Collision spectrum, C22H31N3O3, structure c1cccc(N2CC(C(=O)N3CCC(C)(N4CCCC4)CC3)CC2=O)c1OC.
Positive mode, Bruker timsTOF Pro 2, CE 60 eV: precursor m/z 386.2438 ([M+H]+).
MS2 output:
|Ion m/z|height|
|:-:|:-:|
|72.0813|142|
|84.0812|92|
|93.0575|55|
|106.0656|47|
|120.0451|682|
|121.0528|999|
|130.0656|58|
|134.0608|102|
|135.0686|47|
|136.0764|879|
|147.0694|62|
|162.0919|102|
